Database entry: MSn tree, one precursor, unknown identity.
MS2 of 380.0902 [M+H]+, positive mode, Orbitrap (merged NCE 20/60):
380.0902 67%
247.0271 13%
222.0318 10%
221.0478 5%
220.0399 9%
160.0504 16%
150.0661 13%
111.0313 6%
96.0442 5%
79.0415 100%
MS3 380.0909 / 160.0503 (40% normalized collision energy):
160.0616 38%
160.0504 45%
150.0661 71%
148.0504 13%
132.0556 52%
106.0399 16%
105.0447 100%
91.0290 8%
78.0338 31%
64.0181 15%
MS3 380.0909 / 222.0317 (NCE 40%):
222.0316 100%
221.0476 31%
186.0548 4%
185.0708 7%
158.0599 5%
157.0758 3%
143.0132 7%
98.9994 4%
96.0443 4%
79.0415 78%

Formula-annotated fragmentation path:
C19H15ClN5O2+, minus C11H9ClN2O gives C8H6N3O+
Formula	C19H14ClN5O2
Smiles	Cc1[nH]nc2ncc(C(=O)Nc3ccc(Oc4ccncc4)c(Cl)c3)cc12
